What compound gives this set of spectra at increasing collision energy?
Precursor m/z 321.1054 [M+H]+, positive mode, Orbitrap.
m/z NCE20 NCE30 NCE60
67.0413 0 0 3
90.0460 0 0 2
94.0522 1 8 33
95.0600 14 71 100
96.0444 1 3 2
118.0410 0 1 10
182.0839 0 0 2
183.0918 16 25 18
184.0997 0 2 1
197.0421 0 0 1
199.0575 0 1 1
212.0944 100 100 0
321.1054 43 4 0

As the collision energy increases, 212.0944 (C13H12N2O+) gives way to 95.0600 (C5H7N2+) as the dominant ion.
{"fragments": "212.0944 C13H12N2O+; 183.0918 C12H11N2+; 118.0410 C8H6O+; 95.0600 C5H7N2+; 94.0522 C5H6N2+", "formula": "C19H16N2OS", "smiles": "O=C(Nc1ccncc1)C(Sc1ccccc1)c1ccccc1", "name": "2-phenyl-2-(phenylsulfanyl)-N-(pyridin-4-yl)acetamide"}
